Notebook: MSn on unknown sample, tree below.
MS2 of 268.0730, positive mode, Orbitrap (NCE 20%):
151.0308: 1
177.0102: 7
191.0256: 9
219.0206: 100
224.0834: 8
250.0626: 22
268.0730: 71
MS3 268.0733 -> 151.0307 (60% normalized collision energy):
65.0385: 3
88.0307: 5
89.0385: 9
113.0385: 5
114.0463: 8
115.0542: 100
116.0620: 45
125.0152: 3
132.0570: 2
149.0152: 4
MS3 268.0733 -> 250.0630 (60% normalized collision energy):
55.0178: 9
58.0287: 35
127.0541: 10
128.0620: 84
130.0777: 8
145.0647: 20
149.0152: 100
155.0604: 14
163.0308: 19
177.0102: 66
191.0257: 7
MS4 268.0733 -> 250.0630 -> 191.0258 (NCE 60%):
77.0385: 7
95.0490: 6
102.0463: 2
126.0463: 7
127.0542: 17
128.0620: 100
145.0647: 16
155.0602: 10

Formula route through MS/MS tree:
C13H15ClNO3+ -(C4H7NO3)-> C9H8Cl+
C13H15ClNO3+ -(H2O)-> C13H13ClNO2+ -(C2H5NO)-> C11H8ClO+
{"adduct": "[M+H]+", "formula": "C13H14ClNO3", "smiles": "CN1C(=O)CCC(C(=O)O)C1c1cccc(Cl)c1", "name": "2-(3-chlorophenyl)-1-methyl-6-oxopiperidine-3-carboxylic acid"}
